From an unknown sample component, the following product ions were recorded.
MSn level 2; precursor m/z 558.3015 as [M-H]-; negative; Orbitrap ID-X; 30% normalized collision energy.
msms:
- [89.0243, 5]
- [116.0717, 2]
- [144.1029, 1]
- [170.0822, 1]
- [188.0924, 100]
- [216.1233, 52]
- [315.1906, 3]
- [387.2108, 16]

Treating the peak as [M-H]- leaves a neutral of 558.3015 + 1.0073 = 559.3088 Da.
Taking C26H45N3O10 from the 105 candidates at 5 ppm (-3.1 ppm error, RDBE 6).
Formulas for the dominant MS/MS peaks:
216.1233 C10H18NO4-, loss of C16H26N2O6
188.0924 C8H14NO4-, loss of C18H30N2O6
With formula C26H45N3O10, the structure that explains the spectrum is CC(O)C(=O)NC(C(=O)OC(C(=O)NC(C(=O)OC(C)C(=O)NC(C(=O)O)C(C)C)C(C)C)C(C)C)C(C)C.
A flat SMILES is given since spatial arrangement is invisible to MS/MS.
